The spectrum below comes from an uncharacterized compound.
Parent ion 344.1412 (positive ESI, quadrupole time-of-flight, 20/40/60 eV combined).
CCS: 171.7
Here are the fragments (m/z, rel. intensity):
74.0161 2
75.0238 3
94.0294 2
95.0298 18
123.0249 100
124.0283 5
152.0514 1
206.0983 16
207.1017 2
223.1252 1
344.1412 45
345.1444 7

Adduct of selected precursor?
[M+H]+
What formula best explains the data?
C18H18FN3O3
Contained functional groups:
amide, phenol, benzene ring, pyridine, piperidine, aryl fluoride
Name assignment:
N-[1-(2-fluorobenzoyl)piperidin-4-yl]-3-hydroxypyridine-2-carboxamide
Please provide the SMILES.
O=C(NC1CCN(C(=O)c2ccccc2F)CC1)c1ncccc1O
